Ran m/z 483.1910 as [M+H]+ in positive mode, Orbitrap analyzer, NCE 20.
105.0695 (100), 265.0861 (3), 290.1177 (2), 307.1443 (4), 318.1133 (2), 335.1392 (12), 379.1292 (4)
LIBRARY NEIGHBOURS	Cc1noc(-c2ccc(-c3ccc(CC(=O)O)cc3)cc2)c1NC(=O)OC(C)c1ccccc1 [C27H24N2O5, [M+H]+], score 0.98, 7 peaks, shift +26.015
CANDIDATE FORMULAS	C29H26N2O5 (-0.9 ppm), C29H32ClFOS (-1.9 ppm), C22H37ClFO4PS (+3.0 ppm), C19H36Cl2N6S2 (+3.6 ppm); 159 CHNOPSFCl formulas within 5 ppm
FORMULA	C29H26N2O5
FRAGMENTS	379.1292 C21H19N2O5+, 335.1392 C20H19N2O3+, 307.1443 C19H19N2O2+, 105.0695 C8H9+
RDBE	18
GROUPS	carboxylic acid; carbamate; benzene ring
SMILES	Cc1noc(-c2ccc(-c3ccc(C4(C(=O)O)CC4)cc3)cc2)c1NC(=O)OC(C)c1ccccc1
